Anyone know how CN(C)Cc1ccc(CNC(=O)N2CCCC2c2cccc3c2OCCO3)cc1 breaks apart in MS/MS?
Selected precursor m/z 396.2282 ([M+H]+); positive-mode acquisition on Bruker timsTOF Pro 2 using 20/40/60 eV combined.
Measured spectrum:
msms = [(70.0664, 4), (91.0555, 11), (93.0710, 3), (105.0709, 3), (117.0708, 3), (120.0817, 6), (145.0664, 2), (146.0614, 12), (149.0608, 9), (163.0397, 15), (174.0684, 5), (187.0762, 7), (189.0918, 29), (191.1183, 4), (215.1184, 6), (232.0975, 8), (291.1387, 3), (334.1442, 3), (351.1714, 100), (396.2292, 46)]
CCS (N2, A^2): 186.3
